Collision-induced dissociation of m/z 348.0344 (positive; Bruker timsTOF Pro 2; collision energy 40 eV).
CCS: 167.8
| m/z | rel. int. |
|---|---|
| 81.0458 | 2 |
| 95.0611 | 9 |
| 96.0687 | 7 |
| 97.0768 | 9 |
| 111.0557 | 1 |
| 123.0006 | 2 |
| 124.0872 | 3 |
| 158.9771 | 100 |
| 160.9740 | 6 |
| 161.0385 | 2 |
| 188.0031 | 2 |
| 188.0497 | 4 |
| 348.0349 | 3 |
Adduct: [M+H]+
Neutral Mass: 347.0262
Precursor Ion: C13H16Cl2N3O2S+
Fragments: 188.0497 C6H10N3O2S+; 97.0768 C5H9N2+; 96.0687 C5H8N2+; 95.0611 C5H7N2+
Formula: C13H15Cl2N3O2S
Rdbe: 7
Groups: sulfonamide; benzene ring; pyrazole; aryl chloride
Smiles: Cc1cnn(C)c1S(=O)(=O)N(C)Cc1cc(Cl)cc(Cl)c1
Name: N-[(3,5-dichlorophenyl)methyl]-N,1,4-trimethyl-1H-pyrazole-5-sulfonamide
